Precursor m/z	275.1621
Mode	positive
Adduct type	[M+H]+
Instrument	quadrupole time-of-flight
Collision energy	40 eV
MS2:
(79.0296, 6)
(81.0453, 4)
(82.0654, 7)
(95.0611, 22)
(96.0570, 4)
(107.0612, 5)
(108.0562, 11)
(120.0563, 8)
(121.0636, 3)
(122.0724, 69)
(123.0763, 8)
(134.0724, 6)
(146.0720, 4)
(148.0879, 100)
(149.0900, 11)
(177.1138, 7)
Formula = C13H18N6O
Rdbe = 8
Groups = tertiary amine, piperazine, pyrimidine
Smiles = CCc1nc(CN2CCN(c3ccncn3)CC2)no1
Name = 4-{4-[(5-ethyl-1,2,4-oxadiazol-3-yl)methyl]piperazin-1-yl}pyrimidine
